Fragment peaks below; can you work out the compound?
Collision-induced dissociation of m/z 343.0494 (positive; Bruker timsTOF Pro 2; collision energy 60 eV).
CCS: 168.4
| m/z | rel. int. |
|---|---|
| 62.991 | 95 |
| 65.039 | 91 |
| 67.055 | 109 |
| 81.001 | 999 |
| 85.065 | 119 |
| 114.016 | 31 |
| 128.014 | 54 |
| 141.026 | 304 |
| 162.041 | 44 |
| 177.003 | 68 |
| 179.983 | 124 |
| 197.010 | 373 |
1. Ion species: [M+H]+
2. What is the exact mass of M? 342.0417
3. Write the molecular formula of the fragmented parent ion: C12H15ClF3N2O2S+
4. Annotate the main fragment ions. 197.010 C6H5ClF3N2+, 179.983 C6H2ClF3N+, 177.003 C6H4ClF2N2+, 141.026 C6H3F2N2+, 81.001 CH5O2S+, 67.055 C5H7+, 65.039 C5H5+, 62.991 CH3OS+
5. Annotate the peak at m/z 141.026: C6H3F2N2+
6. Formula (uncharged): C12H14ClF3N2O2S
7. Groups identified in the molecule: sulfone; pyridine; trifluoromethyl; aryl chloride
8. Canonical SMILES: CC(Nc1ncc(C(F)(F)F)cc1Cl)C1(S(C)(=O)=O)CC1
